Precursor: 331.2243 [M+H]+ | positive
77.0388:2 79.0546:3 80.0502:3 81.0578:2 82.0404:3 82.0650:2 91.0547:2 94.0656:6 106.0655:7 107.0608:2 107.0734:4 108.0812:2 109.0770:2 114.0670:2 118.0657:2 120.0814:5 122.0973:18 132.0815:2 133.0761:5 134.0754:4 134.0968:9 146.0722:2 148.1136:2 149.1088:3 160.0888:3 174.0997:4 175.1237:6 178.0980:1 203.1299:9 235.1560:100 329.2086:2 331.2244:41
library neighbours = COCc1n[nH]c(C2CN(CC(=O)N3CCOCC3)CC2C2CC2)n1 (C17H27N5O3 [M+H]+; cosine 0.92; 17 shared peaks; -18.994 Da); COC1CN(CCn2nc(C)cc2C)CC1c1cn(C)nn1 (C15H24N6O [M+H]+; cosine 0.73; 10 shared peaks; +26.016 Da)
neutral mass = 330.2168
formula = C17H26N6O
fragments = 235.1560 C12H19N4O+, 203.1299 C11H15N4+, 175.1237 C11H15N2+, 134.0968 C9H12N+, 133.0761 C8H9N2+, 122.0973 C8H12N+, 106.0655 C7H8N+, 94.0656 C6H8N+
rdbe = 8
smiles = COCc1n[nH]c(C2CN(CCc3ccnn3C)CC2C2CC2)n1
instrument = Bruker timsTOF Pro 2
collision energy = 20/40/60 eV combined
ccs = 177.8
